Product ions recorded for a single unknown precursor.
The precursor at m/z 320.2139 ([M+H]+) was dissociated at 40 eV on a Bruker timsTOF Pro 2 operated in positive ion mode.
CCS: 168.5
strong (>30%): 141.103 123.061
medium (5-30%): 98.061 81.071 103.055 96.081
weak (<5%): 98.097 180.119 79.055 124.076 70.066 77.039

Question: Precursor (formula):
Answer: C18H27FN3O+
Question: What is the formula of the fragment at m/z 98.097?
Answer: C6H12N+
Question: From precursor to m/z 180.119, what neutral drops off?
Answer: C7H12N2O
Question: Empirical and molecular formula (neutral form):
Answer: C18H26FN3O
Question: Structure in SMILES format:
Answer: O=C(NCCC1CCCN1)N(CCc1ccc(F)cc1)C1CC1
